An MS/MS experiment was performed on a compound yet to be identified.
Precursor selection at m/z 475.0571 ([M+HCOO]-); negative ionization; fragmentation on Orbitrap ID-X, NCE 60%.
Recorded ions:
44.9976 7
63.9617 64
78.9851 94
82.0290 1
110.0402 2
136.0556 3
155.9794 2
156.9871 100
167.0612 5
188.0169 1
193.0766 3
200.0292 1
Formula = C18H20ClFN2O3S2
Smiles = CS(=O)(=O)N(CC(=O)NCCSCc1cccc(Cl)c1)c1ccc(F)cc1
